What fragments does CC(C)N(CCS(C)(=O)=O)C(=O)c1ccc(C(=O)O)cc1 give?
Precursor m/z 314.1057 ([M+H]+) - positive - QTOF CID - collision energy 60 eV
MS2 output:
149.0241 58 C8H5O3+
121.0293 100 C7H5O2+
103.0185 19 C7H3O+
93.0335 24 C6H5O+
75.0234 15 C6H3+
65.0390 67 C5H5+
